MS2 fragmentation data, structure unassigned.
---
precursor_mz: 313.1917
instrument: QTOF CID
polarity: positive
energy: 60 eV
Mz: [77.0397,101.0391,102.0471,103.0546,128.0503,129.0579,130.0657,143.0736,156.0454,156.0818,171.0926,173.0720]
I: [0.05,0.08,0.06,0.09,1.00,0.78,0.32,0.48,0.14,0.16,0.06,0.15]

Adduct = [M+H]+
Formula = C19H24N2O2
Name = [1-(isoquinoline-4-carbonyl)-2-(2-methylpropyl)pyrrolidin-2-yl]methanol
Smiles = CC(C)CC1(CO)CCCN1C(=O)c1cncc2ccccc12
